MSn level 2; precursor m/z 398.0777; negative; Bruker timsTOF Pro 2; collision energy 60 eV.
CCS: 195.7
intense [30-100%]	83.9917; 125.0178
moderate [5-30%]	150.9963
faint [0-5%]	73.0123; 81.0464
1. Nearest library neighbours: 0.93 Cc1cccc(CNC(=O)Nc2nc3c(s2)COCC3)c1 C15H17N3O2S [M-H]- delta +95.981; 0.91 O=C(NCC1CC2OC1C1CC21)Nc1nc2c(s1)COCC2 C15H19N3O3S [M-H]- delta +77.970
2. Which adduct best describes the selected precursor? [M-H]-
3. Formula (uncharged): C17H16F3N3O3S
4. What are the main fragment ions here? 125.0178 C5H5N2S-, 83.9917 C3H2NS-
5. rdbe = 10
6. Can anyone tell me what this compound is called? 1-{4H,6H,7H-pyrano[4,3-d][1,3]thiazol-2-yl}-3-{1-[3-(trifluoromethoxy)phenyl]cyclopropyl}urea
7. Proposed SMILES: O=C(Nc1nc2c(s1)COCC2)NC1(c2cccc(OC(F)(F)F)c2)CC1
